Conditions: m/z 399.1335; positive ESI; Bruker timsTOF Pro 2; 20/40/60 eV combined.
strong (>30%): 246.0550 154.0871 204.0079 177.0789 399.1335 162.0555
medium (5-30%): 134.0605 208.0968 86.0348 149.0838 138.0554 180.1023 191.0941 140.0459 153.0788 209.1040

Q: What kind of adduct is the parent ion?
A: [M+H]+
Q: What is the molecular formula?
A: C16H22N4O6S
Q: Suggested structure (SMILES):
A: CCCn1c(O)nnc1S(=O)(=O)C(C)C(=O)Nc1ccc(OC)c(OC)c1
